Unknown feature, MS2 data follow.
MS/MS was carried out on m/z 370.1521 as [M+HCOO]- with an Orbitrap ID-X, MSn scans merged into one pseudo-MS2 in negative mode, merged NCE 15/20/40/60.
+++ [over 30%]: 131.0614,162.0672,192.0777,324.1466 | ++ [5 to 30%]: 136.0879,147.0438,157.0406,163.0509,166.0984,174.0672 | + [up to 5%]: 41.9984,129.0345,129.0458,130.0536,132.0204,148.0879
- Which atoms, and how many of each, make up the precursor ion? C18H20N5O4-
- Which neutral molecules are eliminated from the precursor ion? CH2O2 (formic acid from the adduct) to 324.1466
- Are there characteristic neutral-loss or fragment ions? 41.9984 = cyanate
- Molecular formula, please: C17H19N5O2
- Double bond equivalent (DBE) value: 11
- Substructure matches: amide; benzene ring; pyrazole
- Structure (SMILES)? C(C(=O)Nc1cc(C2CCOCC2)[nH]n1)c1ccc2cn[nH]c2c1
- Library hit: 2-(1H-indazol-6-yl)-N-[5-(oxan-4-yl)-1H-pyrazol-3-yl]acetamide
